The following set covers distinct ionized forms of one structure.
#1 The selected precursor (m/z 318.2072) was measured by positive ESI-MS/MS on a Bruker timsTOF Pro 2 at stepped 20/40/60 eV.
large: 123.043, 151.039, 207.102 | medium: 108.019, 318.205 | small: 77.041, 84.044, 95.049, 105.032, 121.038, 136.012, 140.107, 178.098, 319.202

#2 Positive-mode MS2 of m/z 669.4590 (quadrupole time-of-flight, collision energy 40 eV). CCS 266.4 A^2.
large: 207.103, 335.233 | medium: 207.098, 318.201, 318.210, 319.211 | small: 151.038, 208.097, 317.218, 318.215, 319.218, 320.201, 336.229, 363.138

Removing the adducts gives 334.2265 from 318.2072 as [M+H-NH3]+; 334.2259 from 669.4590 as [2M+H]+.
- What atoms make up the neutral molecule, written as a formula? C19H30N2O3
- Assign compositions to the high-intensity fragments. from the [2M+H]+ precursor, 335.233 C19H31N2O3+, 207.103 C12H15O3+, 151.038 C8H7O3+
- Structure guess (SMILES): O(C)c1cc(C(=O)N2CCCC(C(C)N)C2)ccc1OCC(C)C
